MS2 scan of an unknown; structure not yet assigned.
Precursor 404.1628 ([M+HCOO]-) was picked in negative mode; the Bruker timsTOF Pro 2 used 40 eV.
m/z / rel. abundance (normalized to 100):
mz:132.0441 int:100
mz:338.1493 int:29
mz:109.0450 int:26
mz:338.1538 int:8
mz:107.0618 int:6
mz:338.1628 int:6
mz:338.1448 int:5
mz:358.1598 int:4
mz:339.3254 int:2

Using [M+HCOO]-, the arithmetic 404.1628 - 44.9982 gives 359.1646 Da for M.
Candidates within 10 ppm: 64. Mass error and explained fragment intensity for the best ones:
C19H22FN3O3 +0.2 ppm, 99%
C17H24F3N3S +0.8 ppm, 99%
C9H20F3N9O3 +1.3 ppm, 99%
C15H21N9S +1.5 ppm, 99%
Fragment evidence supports C19H22FN3O3 and C15H21N9S equally; accepted formula C19H22FN3O3 at +0.2 ppm with RDBE 10.
Main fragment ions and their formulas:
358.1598 C19H21FN3O3-, loss of formic acid from the adduct (CH2O2)
338.1493 C19H20N3O3-, loss of CH3FO2
132.0441 C8H6NO-, loss of C12H17FN2O4
109.0450 C7H6F-, loss of C13H17N3O5
107.0618 C6H7N2-, loss of C14H16FNO5
Interpreted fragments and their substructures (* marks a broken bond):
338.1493 *c1ccccc1CC(=O)NCC1CC(c2nc(C3CC3)no2)CC1O
132.0441 *NC(=O)Cc1ccccc1*
109.0450 *Cc1ccccc1F
Solution: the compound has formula C19H22FN3O3 and SMILES O=C(Cc1ccccc1F)NCC1CC(c2nc(C3CC3)no2)CC1O.
